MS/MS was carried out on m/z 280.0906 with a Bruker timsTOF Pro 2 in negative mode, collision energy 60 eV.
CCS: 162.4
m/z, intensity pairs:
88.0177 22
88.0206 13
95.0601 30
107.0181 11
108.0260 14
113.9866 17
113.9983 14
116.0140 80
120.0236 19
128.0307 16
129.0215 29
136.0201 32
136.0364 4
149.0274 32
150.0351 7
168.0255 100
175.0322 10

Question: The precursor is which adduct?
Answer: [M-H]-
Question: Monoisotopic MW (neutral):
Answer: 281.0976
Question: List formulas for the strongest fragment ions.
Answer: 136.0201 C7H3FNO-; 129.0215 C8H3NO-; 116.0140 C7H2NO-; 95.0601 C5H7N2-; 88.0177 C6H2N-
Question: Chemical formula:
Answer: C13H13F2N3O2
Question: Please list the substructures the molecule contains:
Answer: amide, benzene ring, pyrazole, aryl fluoride
Question: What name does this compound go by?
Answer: N-(2,4-difluorophenyl)-2-[(1-ethyl-1H-pyrazol-4-yl)oxy]acetamide
Question: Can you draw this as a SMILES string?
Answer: CCn1cc(OCC(=O)Nc2ccc(F)cc2F)cn1
